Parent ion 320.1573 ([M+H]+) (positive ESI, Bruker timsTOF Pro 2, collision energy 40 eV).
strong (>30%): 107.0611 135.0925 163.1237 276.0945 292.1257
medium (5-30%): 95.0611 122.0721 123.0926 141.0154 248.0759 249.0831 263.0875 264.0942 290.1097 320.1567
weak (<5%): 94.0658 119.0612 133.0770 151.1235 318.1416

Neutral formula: C17H19F2N3O. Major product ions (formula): 292.1257 C15H16F2N3O+; 276.0945 C14H12F2N3O+; 141.0154 C7H3F2O+. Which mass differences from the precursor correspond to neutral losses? C2H4 (ethylene) to 292.1257. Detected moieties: amide; benzene ring; pyridine; aryl fluoride. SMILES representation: CCN(CC)c1ccc(CNC(=O)c2ccc(F)cc2F)cn1.
